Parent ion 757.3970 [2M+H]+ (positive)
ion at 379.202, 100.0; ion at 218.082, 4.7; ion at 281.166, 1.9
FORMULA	C23H26N2O3
SMILES	Cc1cc(C)c2c(c1)CCN(C(=O)c1cccc(NC(=O)C3CCCO3)c1)C2
INSTRUMENT	Bruker timsTOF Pro 2
COLLISION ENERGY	40 eV
CCS	268.1
